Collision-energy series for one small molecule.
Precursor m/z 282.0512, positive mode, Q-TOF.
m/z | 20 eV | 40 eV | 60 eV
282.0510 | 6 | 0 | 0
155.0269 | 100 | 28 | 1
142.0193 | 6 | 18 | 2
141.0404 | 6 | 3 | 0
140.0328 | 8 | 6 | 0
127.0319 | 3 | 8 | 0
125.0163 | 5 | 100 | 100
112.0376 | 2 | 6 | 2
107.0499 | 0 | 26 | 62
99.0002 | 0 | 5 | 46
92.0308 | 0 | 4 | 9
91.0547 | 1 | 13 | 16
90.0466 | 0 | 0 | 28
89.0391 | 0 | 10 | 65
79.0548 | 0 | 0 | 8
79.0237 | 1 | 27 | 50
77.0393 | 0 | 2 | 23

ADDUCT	[M+H]+
FRAGMENTS	99.0002 C5H4Cl+, 91.0547 C7H7+, 90.0466 C7H6+, 89.0391 C7H5+, 79.0237 C2H3F2N+
FORMULA	C11H11ClF3NO2
SMILES	Cc1cccc(Cl)c1OCC(=O)NCC(F)(F)F
